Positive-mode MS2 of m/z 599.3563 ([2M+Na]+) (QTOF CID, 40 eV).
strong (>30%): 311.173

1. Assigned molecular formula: C17H24N2O2
2. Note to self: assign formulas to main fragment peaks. 311.173 C17H24N2NaO2+
